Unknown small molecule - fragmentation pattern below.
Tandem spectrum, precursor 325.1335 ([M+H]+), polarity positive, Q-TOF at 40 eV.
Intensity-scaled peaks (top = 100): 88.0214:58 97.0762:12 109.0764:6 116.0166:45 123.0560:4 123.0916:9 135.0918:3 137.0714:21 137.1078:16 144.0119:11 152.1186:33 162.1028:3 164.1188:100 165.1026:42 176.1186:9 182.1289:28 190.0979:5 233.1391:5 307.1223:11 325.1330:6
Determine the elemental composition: C14H20N4O3S
Annotated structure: N1(CC(=O)NC2CCOC2c2nccn2CC)CSCC1=O
